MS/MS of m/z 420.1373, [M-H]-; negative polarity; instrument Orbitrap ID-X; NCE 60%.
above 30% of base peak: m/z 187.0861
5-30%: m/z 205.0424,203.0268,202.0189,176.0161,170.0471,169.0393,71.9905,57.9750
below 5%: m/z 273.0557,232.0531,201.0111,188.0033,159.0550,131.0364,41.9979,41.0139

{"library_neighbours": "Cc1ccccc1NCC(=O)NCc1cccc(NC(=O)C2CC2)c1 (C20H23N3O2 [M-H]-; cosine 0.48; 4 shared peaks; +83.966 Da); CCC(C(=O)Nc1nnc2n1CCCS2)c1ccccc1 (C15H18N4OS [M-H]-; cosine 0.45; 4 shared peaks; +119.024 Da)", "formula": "C23H23N3O3S", "diagnostic_ions": "41.9979 = cyanate", "class": "Benzoxazinones", "smiles": "CCN1C(=O)COc2ccc(-c3csc(NC(=O)CCc4ccc(C)cc4)n3)cc21"}
